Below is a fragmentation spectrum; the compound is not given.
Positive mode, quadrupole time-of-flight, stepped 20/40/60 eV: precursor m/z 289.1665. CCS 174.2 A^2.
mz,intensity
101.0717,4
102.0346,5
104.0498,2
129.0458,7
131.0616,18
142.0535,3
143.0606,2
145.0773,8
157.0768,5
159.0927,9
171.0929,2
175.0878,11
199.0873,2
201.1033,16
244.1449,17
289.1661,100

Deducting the [M+H]+ adduct from the precursor gives 289.1665 - 1.0073 = 288.1592 Da.
15 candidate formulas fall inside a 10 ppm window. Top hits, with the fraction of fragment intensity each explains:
C7H22ClFN8O +1.1 ppm, 32%
C15H20N4O2 +2.1 ppm, 100%
C10H20F4N4O +6.6 ppm, 36%
C8H17FN10O +7.4 ppm, 73%
C15H20N4O2 (+2.1 ppm, RDBE 8) gives the best fit to the product ions.
Can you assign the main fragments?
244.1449 C14H18N3O+, loss of formamide (or NH3 + CO) (CH3NO)
201.1033 C12H13N2O+, loss of C3H8N2O
175.0878 C10H11N2O+, loss of C5H10N2O
159.0927 C10H11N2+, loss of C5H10N2O2
145.0773 C9H9N2+, loss of C6H12N2O2
131.0616 C8H7N2+, loss of C7H14N2O2
129.0458 C8H5N2+, loss of C7H16N2O2
Suggested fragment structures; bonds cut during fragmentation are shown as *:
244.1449 *CN(C)CC1CN(c2ccc(C#N)cc2)CCO1
201.1033 *CC1CN(c2ccc(C#N)cc2)CCO1
175.0878 *CN(CCO*)c1ccc(C#N)cc1
159.0927 *CCN(C*)c1ccc(C#N)cc1
Structure: C(#N)c1ccc(N2CCOC(CN(C)CC(N)=O)C2)cc1 (C15H20N4O2).
